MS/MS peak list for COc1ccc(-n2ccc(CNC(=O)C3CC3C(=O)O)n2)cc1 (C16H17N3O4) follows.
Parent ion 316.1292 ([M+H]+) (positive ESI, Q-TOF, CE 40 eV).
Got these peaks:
# m/z,intensité,attribution
81.0449,0.03,C4H5N2+
117.0575,0.03,
129.0572,0.04,
130.0651,0.02,
132.0447,0.05,
134.0602,0.02,
143.0609,0.04,C9H7N2+
144.0686,0.09,C9H8N2+
145.0525,0.06,
147.0683,0.05,
155.0608,0.05,C10H7N2+
156.0688,0.25,C10H8N2+
160.0756,0.11,
171.0555,0.06,C10H7N2O+
172.0634,0.18,C10H8N2O+
187.0871,1.00,C11H11N2O+
Ion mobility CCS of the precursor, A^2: 178.8
